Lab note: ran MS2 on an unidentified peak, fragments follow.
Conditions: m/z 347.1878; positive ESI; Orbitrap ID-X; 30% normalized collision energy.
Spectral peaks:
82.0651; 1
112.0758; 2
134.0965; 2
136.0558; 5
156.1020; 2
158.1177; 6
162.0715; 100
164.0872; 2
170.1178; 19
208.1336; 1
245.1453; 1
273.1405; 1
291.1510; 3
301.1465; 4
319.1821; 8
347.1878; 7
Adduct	[M+H]+
Formula	C18H23FN4O2
Name	ETHYL 1-{[1-(4-FLUOROPHENYL)-5-METHYL-1H-1,2,3-TRIAZOL-4-YL]METHYL}PIPERIDINE-4-CARBOXYLATE
Smiles	C(c1nnn(-c2ccc(F)cc2)c1C)N1CCC(C(=O)OCC)CC1
